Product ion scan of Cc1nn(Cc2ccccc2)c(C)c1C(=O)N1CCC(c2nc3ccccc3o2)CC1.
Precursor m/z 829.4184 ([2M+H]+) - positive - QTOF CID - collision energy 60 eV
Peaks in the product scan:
W (up to 5%): 293.165 186.093 [C12H12NO+]
M (5 to 30%): 91.055 [C7H7+]
S (over 30%): 415.214 [C25H27N4O2+] 229.098 [C13H13N2O2+] 213.103 [C13H13N2O+]
